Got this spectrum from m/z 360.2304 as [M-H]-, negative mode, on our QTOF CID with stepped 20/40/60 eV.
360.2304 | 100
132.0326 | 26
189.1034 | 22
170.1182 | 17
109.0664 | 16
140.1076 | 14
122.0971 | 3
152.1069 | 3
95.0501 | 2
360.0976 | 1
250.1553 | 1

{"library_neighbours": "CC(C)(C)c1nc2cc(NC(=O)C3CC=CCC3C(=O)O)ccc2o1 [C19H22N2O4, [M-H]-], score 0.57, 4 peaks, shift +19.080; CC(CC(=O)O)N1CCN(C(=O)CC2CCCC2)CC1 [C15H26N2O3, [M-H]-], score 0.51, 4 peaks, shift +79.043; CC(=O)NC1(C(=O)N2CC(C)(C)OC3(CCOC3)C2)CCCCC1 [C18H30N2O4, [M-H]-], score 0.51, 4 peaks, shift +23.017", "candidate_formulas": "C20H31N3O3 (+3.1 ppm), C17H35N3O3S (-6.2 ppm), C17H33ClFN5 (-8.8 ppm); 20 CHNOPSFCl formulas within 10 ppm", "formula": "C20H31N3O3", "fragments": "189.1034 C11H13N2O-, 170.1182 C9H16NO2-, 140.1076 C8H14NO-, 132.0326 C7H4N2O-, 109.0664 C7H9O-", "smiles": "C1(C2COCCN2C(=O)NCc2cnccc2C(C)(C)C)CCCC1O"}
